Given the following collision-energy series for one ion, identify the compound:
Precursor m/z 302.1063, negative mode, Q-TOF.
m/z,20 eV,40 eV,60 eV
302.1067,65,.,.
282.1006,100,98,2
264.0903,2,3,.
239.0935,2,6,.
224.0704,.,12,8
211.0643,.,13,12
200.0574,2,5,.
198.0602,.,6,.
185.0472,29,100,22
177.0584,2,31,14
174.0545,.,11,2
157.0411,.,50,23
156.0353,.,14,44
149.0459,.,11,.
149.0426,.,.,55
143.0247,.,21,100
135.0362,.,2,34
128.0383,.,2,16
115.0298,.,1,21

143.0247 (C8H3N2O-) becomes the base peak at high energy, while 282.1006 (C14H12N5O2-) holds that role at low energy.
Precursor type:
[M-H]-
Elemental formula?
C14H14FN5O2
Propose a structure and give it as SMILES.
O=C1CCCC(C(=O)Nc2ccc(-c3nc[nH]n3)cc2F)N1
